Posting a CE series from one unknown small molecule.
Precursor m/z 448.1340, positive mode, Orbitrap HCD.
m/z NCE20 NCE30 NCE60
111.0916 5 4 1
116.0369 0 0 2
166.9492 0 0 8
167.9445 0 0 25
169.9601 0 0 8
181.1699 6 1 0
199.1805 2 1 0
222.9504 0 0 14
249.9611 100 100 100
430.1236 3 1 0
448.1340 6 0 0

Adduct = [M+H]+
Formula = C20H26BrN5O2
Smiles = CCCC(C)NC(=O)C1CCCN(C(=O)c2ccc(Br)cc2-n2cncn2)C1
